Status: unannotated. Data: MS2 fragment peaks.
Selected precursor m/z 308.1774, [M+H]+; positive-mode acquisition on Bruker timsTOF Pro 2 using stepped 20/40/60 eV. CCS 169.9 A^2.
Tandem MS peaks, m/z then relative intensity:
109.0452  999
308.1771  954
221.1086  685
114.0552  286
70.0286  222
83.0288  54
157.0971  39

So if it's [M+H]+, the molecule itself is 308.1774 - 1.0073 = 307.1701 Da.
A 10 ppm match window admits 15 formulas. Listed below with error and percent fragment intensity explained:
C16H22FN3O2 +1.7 ppm, 100%
C9H19F2N9O +6.7 ppm, 87%
C11H25N5O3S +7.5 ppm, 54%
C16H22FN3O2 (+1.7 ppm, RDBE 7) gives the best fit to the product ions.
Explaining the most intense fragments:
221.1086 C12H14FN2O+, loss of morpholine (C4H9NO)
157.0971 C7H13N2O2+, loss of C9H10FN
114.0552 C5H8NO2+, loss of C11H15FN2
109.0452 C7H6F+, loss of C9H17N3O2; fluorobenzyl
70.0286 C3H4NO+, loss of C13H19FN2O
Note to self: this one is O=C(N1CCOCC1)N1CCN(Cc2ccccc2F)CC1, C16H22FN3O2.
